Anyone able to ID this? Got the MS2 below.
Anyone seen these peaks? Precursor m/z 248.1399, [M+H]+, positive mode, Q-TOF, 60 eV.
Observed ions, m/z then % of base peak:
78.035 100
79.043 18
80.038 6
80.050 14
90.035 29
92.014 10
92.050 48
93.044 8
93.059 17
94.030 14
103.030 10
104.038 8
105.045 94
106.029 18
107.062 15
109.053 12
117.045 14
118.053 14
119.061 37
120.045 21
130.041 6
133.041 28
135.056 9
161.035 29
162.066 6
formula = C13H17N3O2
smiles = Cc1cc(C(=O)NCC(C)C)c2c(C)noc2n1
name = 3,6-dimethyl-N-(2-methylpropyl)-[1,2]oxazolo[5,4-b]pyridine-4-carboxamide
